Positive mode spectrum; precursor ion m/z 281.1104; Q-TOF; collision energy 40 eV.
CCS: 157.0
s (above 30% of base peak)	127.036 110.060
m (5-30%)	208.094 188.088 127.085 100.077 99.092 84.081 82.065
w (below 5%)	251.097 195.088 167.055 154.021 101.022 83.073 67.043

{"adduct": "[M+H-CH3OH]+", "formula": "C15H18F2N2O3", "smiles": "COCC1(C(N)=O)CCCN1C(=O)Cc1ccc(F)cc1F", "name": "1-[2-(2,4-difluorophenyl)acetyl]-2-(methoxymethyl)pyrrolidine-2-carboxamide"}
